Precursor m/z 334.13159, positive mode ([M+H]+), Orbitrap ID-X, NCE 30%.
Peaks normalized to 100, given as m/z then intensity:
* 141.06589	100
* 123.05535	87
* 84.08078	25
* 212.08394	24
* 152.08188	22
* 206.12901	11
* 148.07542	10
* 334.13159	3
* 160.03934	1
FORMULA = C17H20ClN3O2
GROUPS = amide; benzene ring; piperidine; pyrazole; aryl chloride
SMILES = Cc1[nH]nc(C(=O)N2CCC(Oc3ccccc3Cl)CC2)c1C
